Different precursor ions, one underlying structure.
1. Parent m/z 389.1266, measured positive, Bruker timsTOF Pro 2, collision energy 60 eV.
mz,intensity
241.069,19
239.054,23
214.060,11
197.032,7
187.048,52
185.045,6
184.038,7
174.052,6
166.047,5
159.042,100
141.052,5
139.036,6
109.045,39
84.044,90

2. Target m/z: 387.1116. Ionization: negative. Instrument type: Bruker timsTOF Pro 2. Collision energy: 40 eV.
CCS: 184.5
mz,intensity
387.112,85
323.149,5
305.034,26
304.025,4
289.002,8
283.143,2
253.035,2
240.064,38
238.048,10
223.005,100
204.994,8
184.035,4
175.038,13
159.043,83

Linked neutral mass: 388.1193 from 389.1266 as [M+H]+; 388.1189 from 387.1116 as [M-H]-
- State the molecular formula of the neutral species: C16H19F3N4O2S
- List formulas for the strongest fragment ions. from the [M+H]+ precursor, 159.042 C8H6F3+
- Structure, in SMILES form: FC(F)(F)c1ccc(S(=O)(=O)Nc2ncn(C3CCCCC3)n2)c(C)c1
